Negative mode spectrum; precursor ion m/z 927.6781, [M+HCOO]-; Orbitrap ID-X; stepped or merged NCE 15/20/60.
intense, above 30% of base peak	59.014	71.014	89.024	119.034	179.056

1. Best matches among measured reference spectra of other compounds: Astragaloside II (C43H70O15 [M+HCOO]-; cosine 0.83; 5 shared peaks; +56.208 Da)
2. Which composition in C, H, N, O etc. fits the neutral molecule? C51H94O11
3. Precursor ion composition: C52H95O13-
4. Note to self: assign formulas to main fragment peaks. 179.056 C6H11O6-, 119.034 C4H7O4-, 89.024 C3H5O3-, 71.014 C3H3O2-, 59.014 C2H3O2-
5. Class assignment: Lipids and lipid-like molecules > Prenol lipids > Polyterpenoids
6. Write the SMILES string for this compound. CC(C)=CCCC(C)(O)CCCC(C)(O)CCCC(C)(O)CCCC(C)(O)CCCC(C)(O)CCCC(C)=CCCC(C)=CCCC(C)=CCOC1OC(CO)C(O)C(O)C1O
